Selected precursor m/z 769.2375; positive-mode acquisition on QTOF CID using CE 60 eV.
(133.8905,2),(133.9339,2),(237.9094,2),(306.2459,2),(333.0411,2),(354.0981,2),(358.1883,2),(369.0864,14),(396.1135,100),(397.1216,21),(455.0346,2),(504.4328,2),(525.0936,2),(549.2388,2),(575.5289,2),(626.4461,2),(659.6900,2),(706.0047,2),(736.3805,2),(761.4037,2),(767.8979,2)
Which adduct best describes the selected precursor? [2M+Na]+. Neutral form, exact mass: 373.1249. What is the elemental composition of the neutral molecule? C16H18F3N3O4.
